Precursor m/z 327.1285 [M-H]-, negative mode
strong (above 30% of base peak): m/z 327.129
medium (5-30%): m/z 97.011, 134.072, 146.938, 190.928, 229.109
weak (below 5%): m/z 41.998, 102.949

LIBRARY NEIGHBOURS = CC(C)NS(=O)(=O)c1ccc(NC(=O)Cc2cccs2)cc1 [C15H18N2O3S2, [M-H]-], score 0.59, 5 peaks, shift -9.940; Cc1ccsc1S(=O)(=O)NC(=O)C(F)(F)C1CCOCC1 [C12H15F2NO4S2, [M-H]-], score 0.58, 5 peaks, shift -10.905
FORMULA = C17H20N4OS
FRAGMENTS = 229.109 C12H13N4O-, 134.072 C7H8N3-, 97.011 C5H5S-, 41.998 CNO-
SMILES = Cc1ccc(C(=O)NC2CCN(c3ncnc4c3CCC4)C2)s1
NAME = N-(1-{5H,6H,7H-CYCLOPENTA[D]PYRIMIDIN-4-YL}PYRROLIDIN-3-YL)-5-METHYLTHIOPHENE-2-CARBOXAMIDE
INSTRUMENT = Orbitrap ID-X
COLLISION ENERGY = 20% (normalized)
